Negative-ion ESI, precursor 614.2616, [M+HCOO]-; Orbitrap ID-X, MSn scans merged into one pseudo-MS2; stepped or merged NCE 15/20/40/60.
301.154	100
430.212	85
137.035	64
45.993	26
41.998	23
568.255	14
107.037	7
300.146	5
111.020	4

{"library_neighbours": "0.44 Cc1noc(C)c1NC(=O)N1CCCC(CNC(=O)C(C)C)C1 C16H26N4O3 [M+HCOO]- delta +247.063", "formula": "C32H35N5O5", "diagnostic_ions": "41.998 = cyanate", "smiles": "COc1ccc(C2(CNC(=O)C(Cc3c[nH]c4ccccc34)NC(=O)Nc3ccc([N+](=O)[O-])cc3)CCCCC2)cc1", "name": "ML-18"}
